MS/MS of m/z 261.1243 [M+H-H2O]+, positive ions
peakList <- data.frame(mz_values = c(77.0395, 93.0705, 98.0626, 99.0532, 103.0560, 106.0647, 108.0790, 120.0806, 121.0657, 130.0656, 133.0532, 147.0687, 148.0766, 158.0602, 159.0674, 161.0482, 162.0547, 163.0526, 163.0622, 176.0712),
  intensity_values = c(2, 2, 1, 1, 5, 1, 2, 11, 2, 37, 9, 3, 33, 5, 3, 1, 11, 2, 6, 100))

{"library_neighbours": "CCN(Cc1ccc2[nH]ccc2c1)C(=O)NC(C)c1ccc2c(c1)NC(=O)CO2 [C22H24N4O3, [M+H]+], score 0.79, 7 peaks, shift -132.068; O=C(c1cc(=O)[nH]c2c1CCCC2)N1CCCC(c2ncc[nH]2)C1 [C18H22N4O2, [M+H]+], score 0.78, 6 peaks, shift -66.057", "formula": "C14H18N2O4", "precursor_ion": "C14H17N2O3+", "fragments": "176.0712 C10H10NO2+; 148.0766 C9H10NO+; 130.0656 C9H8N+", "smiles": "O=C(CN(Cc1cc(=O)c(O)co1)C1CC1)NC1CC1", "instrument": "Bruker timsTOF Pro 2", "collision_energy": "40 eV", "ccs": "160.6"}
